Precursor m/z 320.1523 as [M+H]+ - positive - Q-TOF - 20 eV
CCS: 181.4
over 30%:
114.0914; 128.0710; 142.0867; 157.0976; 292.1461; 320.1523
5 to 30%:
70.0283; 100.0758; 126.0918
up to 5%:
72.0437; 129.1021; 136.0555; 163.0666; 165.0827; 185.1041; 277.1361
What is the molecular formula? C15H18FN5O2
Does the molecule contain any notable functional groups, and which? amide, benzene ring, morpholine, aryl fluoride
What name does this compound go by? 2-[5-(4-fluoro-3-methylphenyl)-2H-1,2,3,4-tetrazol-2-yl]-1-(2-methylmorpholin-4-yl)ethan-1-one
What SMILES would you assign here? Cc1cc(-c2nnn(CC(=O)N3CCOC(C)C3)n2)ccc1F
